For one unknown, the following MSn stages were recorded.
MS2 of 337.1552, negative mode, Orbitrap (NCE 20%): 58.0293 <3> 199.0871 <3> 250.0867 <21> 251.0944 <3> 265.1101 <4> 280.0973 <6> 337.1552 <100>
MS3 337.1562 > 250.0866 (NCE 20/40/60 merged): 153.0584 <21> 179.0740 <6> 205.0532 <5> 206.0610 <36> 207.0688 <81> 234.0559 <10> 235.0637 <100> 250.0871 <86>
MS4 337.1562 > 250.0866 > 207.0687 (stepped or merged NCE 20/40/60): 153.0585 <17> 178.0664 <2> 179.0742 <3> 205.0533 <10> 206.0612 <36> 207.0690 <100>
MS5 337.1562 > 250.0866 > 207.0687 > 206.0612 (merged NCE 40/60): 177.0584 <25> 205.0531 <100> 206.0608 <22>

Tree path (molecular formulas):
C20H21N2O3- -(C4H9NO)-> C16H12NO2- -(C2H3O)-> C14H9NO- -(H)-> C14H8NO-
Q: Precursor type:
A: [M-H]-
Q: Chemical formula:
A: C20H22N2O3
Q: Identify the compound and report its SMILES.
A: COc1cccc(C(CNC(C)=O)c2c[nH]c3ccccc23)c1OC
